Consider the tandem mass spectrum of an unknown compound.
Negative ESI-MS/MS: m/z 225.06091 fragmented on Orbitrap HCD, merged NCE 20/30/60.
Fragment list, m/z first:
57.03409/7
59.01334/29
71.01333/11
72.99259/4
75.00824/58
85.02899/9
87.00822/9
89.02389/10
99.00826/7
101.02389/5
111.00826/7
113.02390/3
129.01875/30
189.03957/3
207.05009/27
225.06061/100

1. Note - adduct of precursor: [M-H]-
2. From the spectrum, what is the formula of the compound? C7H14O8
3. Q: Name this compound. Glucoheptonic acid
4. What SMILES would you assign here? O=C(O)C(O)C(O)C(O)C(O)C(O)CO
